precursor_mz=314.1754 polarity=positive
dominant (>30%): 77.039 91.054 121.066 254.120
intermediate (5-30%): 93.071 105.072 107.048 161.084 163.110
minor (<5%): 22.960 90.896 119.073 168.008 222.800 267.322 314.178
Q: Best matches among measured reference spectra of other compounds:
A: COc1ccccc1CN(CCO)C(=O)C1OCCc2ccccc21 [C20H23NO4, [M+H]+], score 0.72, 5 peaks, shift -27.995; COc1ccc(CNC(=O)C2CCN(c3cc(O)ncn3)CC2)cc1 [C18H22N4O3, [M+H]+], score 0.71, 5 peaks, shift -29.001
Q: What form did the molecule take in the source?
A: [M+H]+
Q: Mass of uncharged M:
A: 313.1678
Q: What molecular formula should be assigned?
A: C19H23NO3
Q: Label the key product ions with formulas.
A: 254.120 C16H16NO2+; 161.084 C10H11NO+; 121.066 C8H9O+; 107.048 C7H7O+; 105.072 C8H9+; 93.071 C7H9+; 91.054 C7H7+; 77.039 C6H5+
Q: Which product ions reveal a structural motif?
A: 91.054 = benzyl/tropylium; 77.039 = phenyl
Q: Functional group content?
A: amide; benzene ring
Q: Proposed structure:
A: CC(C)OCc1ccc(CNC(=O)COc2ccccc2)cc1
Q: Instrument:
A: Bruker timsTOF Pro 2
Q: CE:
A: stepped 20/40/60 eV
Q: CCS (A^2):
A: 183.9
